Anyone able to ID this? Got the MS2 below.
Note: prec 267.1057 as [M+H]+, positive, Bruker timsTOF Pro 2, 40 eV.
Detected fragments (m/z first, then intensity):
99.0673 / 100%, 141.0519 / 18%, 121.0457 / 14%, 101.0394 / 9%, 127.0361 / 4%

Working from [M+H]+: M = 267.1057 - 1.0073 = 266.0984 Da.
The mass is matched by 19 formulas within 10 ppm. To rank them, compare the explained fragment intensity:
C12H12F2N4O +1.9 ppm, 100%
C9H13F3N4O2 -2.4 ppm, 100%
C10H17F2N2O2P -4.3 ppm, 100%
C12H12F2N4O and C9H13F3N4O2 tie on the fragments. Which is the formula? C12H12F2N4O (+1.9 ppm, RDBE 8).
Top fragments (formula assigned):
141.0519 C8H7F2+, loss of C4H6N4O
127.0361 C7H5F2+, loss of C5H8N4O
99.0673 C3H7N4+, loss of C9H6F2O
Fragments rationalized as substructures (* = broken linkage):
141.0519 *CCc1cc(F)ccc1F
127.0361 *Cc1cc(F)ccc1F
99.0673 *Nc1nncn1C
The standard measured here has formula C12H12F2N4O and structure Cn1cnnc1NC(=O)CCc1cc(F)ccc1F.
